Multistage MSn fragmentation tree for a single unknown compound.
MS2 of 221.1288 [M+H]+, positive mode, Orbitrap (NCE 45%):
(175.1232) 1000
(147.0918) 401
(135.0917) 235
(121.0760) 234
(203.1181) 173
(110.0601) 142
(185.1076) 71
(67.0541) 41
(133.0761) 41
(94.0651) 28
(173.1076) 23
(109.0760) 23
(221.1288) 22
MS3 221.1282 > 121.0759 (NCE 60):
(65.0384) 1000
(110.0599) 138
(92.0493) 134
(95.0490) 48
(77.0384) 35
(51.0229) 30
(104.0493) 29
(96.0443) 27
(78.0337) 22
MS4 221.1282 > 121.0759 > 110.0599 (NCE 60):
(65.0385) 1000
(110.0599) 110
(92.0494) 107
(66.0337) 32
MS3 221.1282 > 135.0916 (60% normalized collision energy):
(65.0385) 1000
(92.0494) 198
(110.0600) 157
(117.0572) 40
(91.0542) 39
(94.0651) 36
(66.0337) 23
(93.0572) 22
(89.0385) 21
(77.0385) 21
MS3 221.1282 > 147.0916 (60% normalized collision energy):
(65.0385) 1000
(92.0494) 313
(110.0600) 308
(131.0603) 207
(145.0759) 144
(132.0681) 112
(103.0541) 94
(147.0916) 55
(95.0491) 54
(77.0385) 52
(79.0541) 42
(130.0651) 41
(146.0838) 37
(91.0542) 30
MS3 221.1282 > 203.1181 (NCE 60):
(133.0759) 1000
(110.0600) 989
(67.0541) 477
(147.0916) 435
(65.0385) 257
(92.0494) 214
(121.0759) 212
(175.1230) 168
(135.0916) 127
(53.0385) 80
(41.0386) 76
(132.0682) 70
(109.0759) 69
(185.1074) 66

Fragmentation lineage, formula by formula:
C12H17N2O2+ -(C5H8O2)-> C7H9N2+
C12H17N2O2+ -(C4H6O2)-> C8H11N2+
C12H17N2O2+ -(C3H6O2)-> C9H11N2+
C12H17N2O2+ -(H2O)-> C12H15N2O+
Write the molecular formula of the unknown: C12H16N2O2. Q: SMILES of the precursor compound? Cc1ccc(N2CCCC(C(=O)O)C2)nc1. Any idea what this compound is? 1-(5-METHYLPYRIDIN-2-YL)PIPERIDINE-3-CARBOXYLIC ACID.
